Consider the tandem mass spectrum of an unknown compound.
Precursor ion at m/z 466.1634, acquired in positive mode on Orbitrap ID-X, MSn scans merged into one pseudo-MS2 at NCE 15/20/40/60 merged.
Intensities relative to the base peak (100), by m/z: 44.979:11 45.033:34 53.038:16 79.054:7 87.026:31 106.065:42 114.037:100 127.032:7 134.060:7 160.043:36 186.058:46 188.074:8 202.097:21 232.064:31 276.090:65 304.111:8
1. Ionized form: [M+H]+
2. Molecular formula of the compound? C21H27N3O7S
3. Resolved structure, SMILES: CCOC(=O)OC(C)OC(=O)C1N2C(=O)C(NC(=O)C(N)c3ccccc3)C2SC1(C)C
4. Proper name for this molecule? bacampicillin
